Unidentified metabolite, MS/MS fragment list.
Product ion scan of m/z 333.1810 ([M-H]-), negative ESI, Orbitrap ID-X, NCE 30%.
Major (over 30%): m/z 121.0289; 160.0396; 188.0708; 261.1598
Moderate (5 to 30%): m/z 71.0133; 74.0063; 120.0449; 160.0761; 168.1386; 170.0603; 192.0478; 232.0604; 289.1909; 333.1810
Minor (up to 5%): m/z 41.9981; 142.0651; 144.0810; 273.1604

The [M-H]- assignment implies a neutral mass of 333.1810 + 1.0073 = 334.1883 Da.
Mass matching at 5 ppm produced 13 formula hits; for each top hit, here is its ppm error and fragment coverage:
C12H27N6O3P +0.2 ppm, 54%
C11H23FN8O3 +1.7 ppm, 54%
C18H26N2O4 -2.9 ppm, 93%
C11H26N8O2S -5.0 ppm, 59%
C18H26N2O4 explains m/z 232.0604 as C12H10NO4-, a fragment for which C11H26N8O2S has no subformula.
Going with C18H26N2O4 here - most fragments fit it, -2.9 ppm off, RDBE 7.
Product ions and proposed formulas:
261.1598 C15H21N2O2-, loss of C3H4O2
188.0708 C11H10NO2-, loss of C7H15NO2
160.0396 C9H6NO2-, loss of C9H19NO2
120.0449 C7H6NO-, loss of C11H19NO3
71.0133 C3H3O2-, loss of C15H22N2O2
Structural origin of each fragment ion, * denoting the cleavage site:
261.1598 *C(NC(=O)c1ccccc1)C(=O)N(CCC)CCC
160.0396 *C(=O)C(*)NC(=O)c1ccccc1
120.0449 *NC(=O)c1ccccc1
71.0133 *CCC(=O)O
What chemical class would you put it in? Carboxylic acids and derivatives / Amino acids, peptides, and analogues
Hit: proglumide, C18H26N2O4, CCCN(CCC)C(=O)C(CCC(=O)O)NC(=O)c1ccccc1
